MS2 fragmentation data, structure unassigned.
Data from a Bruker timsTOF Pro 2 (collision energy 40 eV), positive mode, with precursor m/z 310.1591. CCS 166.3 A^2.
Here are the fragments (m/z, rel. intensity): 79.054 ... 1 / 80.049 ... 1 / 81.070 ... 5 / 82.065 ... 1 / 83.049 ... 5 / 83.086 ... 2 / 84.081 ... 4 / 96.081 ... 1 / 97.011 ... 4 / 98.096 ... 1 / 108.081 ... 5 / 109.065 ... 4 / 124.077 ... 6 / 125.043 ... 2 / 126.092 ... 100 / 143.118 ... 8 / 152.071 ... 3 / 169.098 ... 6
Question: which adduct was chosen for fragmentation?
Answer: [M+H]+
Question: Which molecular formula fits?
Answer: C15H23N3O2S
Question: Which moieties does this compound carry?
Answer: amide; urea; piperidine; thiophene
Question: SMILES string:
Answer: C(C)(Cc1ccsc1)NC(=O)N1CCCC(CC(N)=O)C1
